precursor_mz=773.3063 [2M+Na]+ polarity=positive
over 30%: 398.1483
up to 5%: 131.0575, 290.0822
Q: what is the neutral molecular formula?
C22H21N3O3
What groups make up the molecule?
amide, benzene ring, pyridine
Compound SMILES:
O=C(CCNC(=O)c1cccc(Oc2ccccc2)c1)NCc1ccccn1
Instrument:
Bruker timsTOF Pro 2
Collision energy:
60 eV
CCS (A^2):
265.1
